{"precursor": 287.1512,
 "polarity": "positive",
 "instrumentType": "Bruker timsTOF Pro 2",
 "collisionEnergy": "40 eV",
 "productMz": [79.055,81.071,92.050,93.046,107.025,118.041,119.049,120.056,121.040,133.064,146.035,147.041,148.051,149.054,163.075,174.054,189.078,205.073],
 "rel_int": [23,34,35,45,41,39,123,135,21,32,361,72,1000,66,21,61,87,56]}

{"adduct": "[M+H]+", "formula": "C15H18N4O2", "smiles": "O=C(c1cnn2ccncc12)N1CCOCC12CCCC2", "name": "6-{pyrazolo[1,5-a]pyrazine-3-carbonyl}-9-oxa-6-azaspiro[4.5]decane"}
